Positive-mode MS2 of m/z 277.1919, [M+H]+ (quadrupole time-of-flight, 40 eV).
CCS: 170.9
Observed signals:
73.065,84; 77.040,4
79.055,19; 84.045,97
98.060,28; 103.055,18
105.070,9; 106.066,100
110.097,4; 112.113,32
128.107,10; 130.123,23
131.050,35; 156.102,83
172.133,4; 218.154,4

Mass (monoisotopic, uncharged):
276.1838
Calculated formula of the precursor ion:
C16H25N2O2+
Assigned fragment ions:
156.102 C8H14NO2+, 131.050 C9H7O+, 106.066 C7H8N+, 84.045 C4H6NO+, 73.065 C4H9O+
Determine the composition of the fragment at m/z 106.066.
C7H8N+
Seeing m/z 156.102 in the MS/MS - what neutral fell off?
C8H11N
Anyone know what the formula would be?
C16H24N2O2
Total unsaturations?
6
Key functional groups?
amide; primary amine; benzene ring; morpholine
Can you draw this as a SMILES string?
CC1CN(C(=O)CC(N)c2ccccc2)CC(C)(C)O1
